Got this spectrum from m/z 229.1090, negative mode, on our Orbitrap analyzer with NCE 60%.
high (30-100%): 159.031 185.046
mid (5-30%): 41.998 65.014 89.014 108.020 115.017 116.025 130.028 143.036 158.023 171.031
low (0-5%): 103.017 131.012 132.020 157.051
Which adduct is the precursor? [M-H]-. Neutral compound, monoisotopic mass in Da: 230.1168. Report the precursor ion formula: C12H13N4O-. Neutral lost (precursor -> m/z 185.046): C3H8. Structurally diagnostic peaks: 41.998 = cyanate. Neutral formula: C12H14N4O. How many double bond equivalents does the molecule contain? 8. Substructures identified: imidazole, alkyne. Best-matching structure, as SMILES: C#Cc1cnc2[nH]c(=O)n(C(CC)CC)c2n1. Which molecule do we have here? Tirasemtiv.
